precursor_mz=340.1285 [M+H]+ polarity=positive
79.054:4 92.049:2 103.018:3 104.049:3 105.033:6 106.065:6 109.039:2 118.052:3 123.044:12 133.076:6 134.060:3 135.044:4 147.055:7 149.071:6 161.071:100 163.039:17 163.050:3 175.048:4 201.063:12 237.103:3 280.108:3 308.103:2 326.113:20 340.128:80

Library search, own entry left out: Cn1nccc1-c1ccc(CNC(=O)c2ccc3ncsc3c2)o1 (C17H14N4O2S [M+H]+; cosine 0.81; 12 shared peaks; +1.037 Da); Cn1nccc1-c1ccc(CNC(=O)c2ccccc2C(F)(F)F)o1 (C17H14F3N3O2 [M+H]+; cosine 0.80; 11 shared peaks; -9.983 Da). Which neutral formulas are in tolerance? C18H17N3O4 (-2.0 ppm), C9H19FN7O4P (-2.3 ppm), C12H23Cl2N5O2 (-4.9 ppm), C11H22N3O7P (+5.0 ppm); 33 CHNOPSFCl formulas within 5 ppm. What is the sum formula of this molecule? C18H17N3O4. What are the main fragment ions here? 326.113 C17H16N3O4+, 163.039 C9H7O3+, 161.071 C9H9N2O+, 147.055 C8H7N2O+, 123.044 C7H7O2+. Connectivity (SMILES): COC(=O)c1ccc(C(=O)NCc2ccc(-c3ccnn3C)o2)cc1. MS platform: Orbitrap ID-X. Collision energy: merged NCE 20/30/45/60.
